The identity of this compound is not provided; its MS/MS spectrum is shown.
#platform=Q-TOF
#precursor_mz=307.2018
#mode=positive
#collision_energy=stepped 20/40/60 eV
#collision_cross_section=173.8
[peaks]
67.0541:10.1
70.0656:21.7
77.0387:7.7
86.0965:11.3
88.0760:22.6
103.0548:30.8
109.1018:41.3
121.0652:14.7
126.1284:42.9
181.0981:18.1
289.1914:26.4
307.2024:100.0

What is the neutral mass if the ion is [M+H]+? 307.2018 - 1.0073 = 306.1945 Da.
14 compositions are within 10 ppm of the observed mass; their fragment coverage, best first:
C17H26N2O3 +0.6 ppm, 100%
C13H22N8O +9.4 ppm, 93%
C10H26N8OS -1.6 ppm, 78%
C12H27ClN6O +3.4 ppm, 78%
C14H27FN2O4 -3.1 ppm, 71%
Checked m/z 181.0981 again - fits C9H13N2O2+ under C17H26N2O3, nothing fits under C13H22N8O.
The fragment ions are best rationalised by C17H26N2O3 (delta +0.6 ppm, RDBE 6).
Sub-formulas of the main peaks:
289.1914 C17H25N2O2+, loss of water (H2O)
126.1284 C8H16N+, loss of C9H11NO3
109.1018 C8H13+, loss of C9H14N2O3
103.0548 C8H7+, loss of C9H20N2O3
88.0760 C4H10NO+, loss of C13H17NO2
Bond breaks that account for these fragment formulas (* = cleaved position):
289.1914 *CC(NC(=O)NC1CC(C)(C)OC1(C)C)c1ccccc1
103.0548 *CC(*)c1ccccc1
Annotated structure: 1-(2-hydroxy-1-phenylethyl)-3-(2,2,5,5-tetramethyloxolan-3-yl)urea (C17H26N2O3), N(C(=O)NC1CC(C)(C)OC1(C)C)C(CO)c1ccccc1
